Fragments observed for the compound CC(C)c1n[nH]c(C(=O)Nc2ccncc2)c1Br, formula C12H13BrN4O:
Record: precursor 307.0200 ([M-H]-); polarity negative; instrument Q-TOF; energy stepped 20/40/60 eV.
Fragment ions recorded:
strong (>30%): 78.919 [Br-] 186.988 [C6H8BrN2-] 307.020 [C12H12BrN4O-]
medium (5-30%): 117.930 194.956 [C7H4BrN2-] 264.014
